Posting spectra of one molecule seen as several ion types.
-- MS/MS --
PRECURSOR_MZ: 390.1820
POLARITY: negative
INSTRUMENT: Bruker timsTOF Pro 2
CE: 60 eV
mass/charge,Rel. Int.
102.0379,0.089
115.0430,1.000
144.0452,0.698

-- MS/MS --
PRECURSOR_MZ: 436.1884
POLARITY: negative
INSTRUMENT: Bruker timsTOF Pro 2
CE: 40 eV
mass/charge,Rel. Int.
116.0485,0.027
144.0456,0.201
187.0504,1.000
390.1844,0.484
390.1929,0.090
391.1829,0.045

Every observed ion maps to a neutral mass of 391.1893 from 390.1820 as [M-H]-, 391.1902 from 436.1884 as [M+HCOO]-.
Question: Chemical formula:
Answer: C23H25N3O3
Question: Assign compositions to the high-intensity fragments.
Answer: from the [M-H]- precursor, 144.0452 C9H6NO-; 115.0430 C8H5N-
Question: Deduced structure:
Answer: C(NC(=O)c1ccc(-c2cnco2)cc1)c1ccccc1CN1CCC(O)CC1
